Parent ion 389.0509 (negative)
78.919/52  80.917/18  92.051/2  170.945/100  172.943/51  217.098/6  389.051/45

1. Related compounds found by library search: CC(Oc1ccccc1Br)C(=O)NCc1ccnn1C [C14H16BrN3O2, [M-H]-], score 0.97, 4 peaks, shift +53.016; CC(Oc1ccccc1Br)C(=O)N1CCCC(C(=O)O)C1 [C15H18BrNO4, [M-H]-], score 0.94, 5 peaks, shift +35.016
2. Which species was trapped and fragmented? [M-H]-
3. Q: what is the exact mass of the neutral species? 390.0579
4. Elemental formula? C18H19BrN2O3
5. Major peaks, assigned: 217.098 C12H13N2O2-, 170.945 C6H4BrO-, 78.919 Br-
6. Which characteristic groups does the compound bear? carboxylic acid; tertiary amine; benzene ring; pyridine; piperidine; aryl bromide
7. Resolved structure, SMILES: O=C(O)c1cccnc1CN1CCC(Oc2cccc(Br)c2)CC1
8. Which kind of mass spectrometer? Bruker timsTOF Pro 2
9. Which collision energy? 20/40/60 eV combined
10. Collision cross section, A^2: 192.4
